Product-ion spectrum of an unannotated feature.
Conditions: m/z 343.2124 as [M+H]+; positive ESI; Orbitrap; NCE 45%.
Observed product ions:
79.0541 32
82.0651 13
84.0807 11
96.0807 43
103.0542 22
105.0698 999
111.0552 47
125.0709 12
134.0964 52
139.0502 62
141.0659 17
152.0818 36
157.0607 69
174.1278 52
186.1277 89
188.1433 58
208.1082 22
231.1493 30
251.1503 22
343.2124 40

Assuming [M+H]+, subtracting the adduct gives 343.2124 - 1.0073 = 342.2051 Da for the neutral.
Only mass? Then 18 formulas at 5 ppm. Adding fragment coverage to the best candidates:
C19H26N4O2 -1.3 ppm, 96%
C12H23FN10O +3.2 ppm, 89%
C16H27FN4O3 -4.7 ppm, 93%
Tied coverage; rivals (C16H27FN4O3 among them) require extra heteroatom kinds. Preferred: C19H26N4O2, -1.3 ppm, RDBE 9.
Annotated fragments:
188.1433 C13H18N+, loss of C6H9N3O2
186.1277 C13H16N+, loss of C6H11N3O2
174.1278 C12H16N+, loss of C7H11N3O2
152.0818 C7H10N3O+, loss of C12H17NO
139.0502 C6H7N2O2+, loss of C13H20N2
134.0964 C9H12N+, loss of C10H15N3O2
111.0552 C5H7N2O+, loss of C14H20N2O
105.0698 C8H9+, loss of C11H18N4O2
96.0807 C6H10N+, loss of C13H17N3O2
Substructures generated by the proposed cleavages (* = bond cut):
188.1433 *CC1CCN(CCc2ccccc2)C1
186.1277 *CC1CCN(CCc2ccccc2)C1
174.1278 *C1CCN(CCc2ccccc2)C1
139.0502 *C(=O)C1=NN(C)C(=O)CC1
Identified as CN1N=C(C(=O)NCC2CCN(CCc3ccccc3)C2)CCC1=O (molecular formula C19H26N4O2).
